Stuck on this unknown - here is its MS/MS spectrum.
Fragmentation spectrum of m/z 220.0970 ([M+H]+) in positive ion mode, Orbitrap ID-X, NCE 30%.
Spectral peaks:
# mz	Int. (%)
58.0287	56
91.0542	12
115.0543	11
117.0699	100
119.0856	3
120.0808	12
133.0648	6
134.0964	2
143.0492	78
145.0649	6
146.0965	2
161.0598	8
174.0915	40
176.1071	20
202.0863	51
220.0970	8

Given [M+H]+, one obtains M = 220.0970 - 1.0073 = 219.0897 Da.
Filtering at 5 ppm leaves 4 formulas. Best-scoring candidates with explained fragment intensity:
C12H13NO3 +0.8 ppm, 100%
C9H14FNO4 -4.4 ppm, 14%
C7H14ClN5O +4.7 ppm, 14%
C9H14FNO4 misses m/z 143.0492; C12H13NO3 gets it as C10H7O+.
Taking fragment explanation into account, C12H13NO3 ranks highest (+0.8 ppm; RDBE 7).
Can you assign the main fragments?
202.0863 C12H12NO2+, loss of water (H2O)
174.0915 C11H12NO+, loss of formic acid (or H2O + CO) (CH2O2)
143.0492 C10H7O+, loss of C2H7NO2
117.0699 C9H9+, loss of C3H5NO3
58.0287 C2H4NO+, loss of C10H10O2
Bond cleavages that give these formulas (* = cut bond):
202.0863 *C(=O)C1CC(=O)N(C)C1c1ccccc1
174.0915 *C1CC(=O)N(C)C1c1ccccc1
58.0287 *C(=O)N(*)C
It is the C12H13NO3 compound drawn as CN1C(=O)CC(C(=O)O)C1c1ccccc1.
Alternative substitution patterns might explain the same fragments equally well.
